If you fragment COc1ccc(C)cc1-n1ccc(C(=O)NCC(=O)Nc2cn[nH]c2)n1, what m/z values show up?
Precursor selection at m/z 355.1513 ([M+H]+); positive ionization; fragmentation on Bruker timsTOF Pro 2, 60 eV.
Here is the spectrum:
high (> 30 %):
117.0578, 143.0609 [C9H7N2+], 144.0684 [C9H8N2+], 157.0400, 172.0635, 200.0588, 215.0822 [C12H11N2O2+]
mid (5–30 %):
129.0452
Ion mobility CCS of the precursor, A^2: 194.4
